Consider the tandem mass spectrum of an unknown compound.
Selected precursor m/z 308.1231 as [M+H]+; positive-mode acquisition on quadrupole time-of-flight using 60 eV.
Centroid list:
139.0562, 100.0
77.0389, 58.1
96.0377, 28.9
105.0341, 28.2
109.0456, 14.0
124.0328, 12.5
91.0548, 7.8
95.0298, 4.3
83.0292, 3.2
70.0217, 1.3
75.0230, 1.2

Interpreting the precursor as [M+H]+ gives M = 308.1231 - 1.0073, i.e. 307.1158 Da.
Note: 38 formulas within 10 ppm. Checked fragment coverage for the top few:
C15H18FN3OS +1.2 ppm, 100%
C12H16F3N3O3 +4.7 ppm, 100%
C8H15F2N9S +6.2 ppm, 100%
C11H18FN3O6 -7.0 ppm, 100%
Fragment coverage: C15H18FN3OS equals C12H16F3N3O3. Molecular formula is C15H18FN3OS (+1.2 ppm, RDBE 8).
Working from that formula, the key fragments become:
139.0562 C8H8FO+, loss of C7H11N3S
109.0456 C7H6F+, loss of C8H13N3OS; fluorobenzyl
105.0341 C7H5O+, loss of C8H14FN3S
96.0377 C6H5F+, loss of C9H14N3OS
95.0298 C6H4F+, loss of C9H15N3OS
91.0548 C7H7+, loss of C8H12FN3OS; benzyl/tropylium
77.0389 C6H5+, loss of C9H14FN3OS; phenyl
Which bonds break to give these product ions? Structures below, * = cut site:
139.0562 *Cc1ccc(OC)c(F)c1
109.0456 *Cc1ccc(*)c(F)c1
105.0341 *c1ccc(OC)c(*)c1
96.0377 *c1ccc(*)c(F)c1
Solution: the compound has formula C15H18FN3OS and SMILES COc1ccc(CSc2nnc3n2CCCCC3)cc1F.
